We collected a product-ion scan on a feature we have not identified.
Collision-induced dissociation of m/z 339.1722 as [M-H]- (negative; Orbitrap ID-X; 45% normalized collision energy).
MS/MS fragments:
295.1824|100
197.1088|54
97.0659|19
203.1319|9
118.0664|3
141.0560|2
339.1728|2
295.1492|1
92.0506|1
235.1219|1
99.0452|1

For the [M-H]- case the neutral comes to 339.1722 + 1.0073 = 340.1795 Da.
Candidate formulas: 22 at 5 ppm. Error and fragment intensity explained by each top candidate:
C13H30ClN4O2P 0.0 ppm, 63%
C12H26ClFN6O2 +1.5 ppm, 68%
C11H26FN6O3P +2.0 ppm, 98%
C20H24N2O3 +2.3 ppm, 99%
C10H22F2N8O3 +3.5 ppm, 98%
Coverage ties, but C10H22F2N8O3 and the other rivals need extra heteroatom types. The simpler C20H24N2O3 is right (+2.3 ppm; RDBE 10).
Fragment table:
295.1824 C19H23N2O-, loss of carbon dioxide (CO2)
203.1319 C13H17NO-, loss of C7H6NO2
197.1088 C13H13N2-, loss of C7H10O3
97.0659 C6H9O-, loss of C14H14N2O2
Fragment-to-structure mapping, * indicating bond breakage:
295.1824 *CC(C)(C)CC(=O)Nc1cccc(CCc2ccncc2)c1
197.1088 *Nc1cccc(CCc2ccncc2)c1
Correct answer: c1(NC(=O)CC(C)(C)CC(=O)O)cccc(CCc2ccncc2)c1 with formula C20H24N2O3
